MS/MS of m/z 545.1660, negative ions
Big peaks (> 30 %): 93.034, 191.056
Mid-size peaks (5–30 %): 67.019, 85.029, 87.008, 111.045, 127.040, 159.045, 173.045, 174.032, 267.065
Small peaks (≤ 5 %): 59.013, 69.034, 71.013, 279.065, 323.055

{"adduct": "[M-H]-", "formula": "C27H30O12", "fragments": "191.056 C7H11O6-; 174.032 C10H6O3-; 173.045 C7H9O5-; 111.045 C6H7O2-; 93.034 C6H5O-; 87.008 C3H3O3-; 85.029 C4H5O2-; 67.019 C4H3O-", "diagnostic_ions": "191.056 = quinate, 59.013 = acetate or sugar cross-ring ion", "rdbe": "13", "class": "Phenylpropanoids and polyketides / 2-arylbenzofuran flavonoids", "smiles": "COc1cc(C2Oc3c(OC)cc(C=CC(=O)OC4CC(O)(C(=O)O)CC(O)C4O)cc3C2CO)ccc1O", "instrument": "Orbitrap ID-X", "collision_energy": "NCE 60%"}
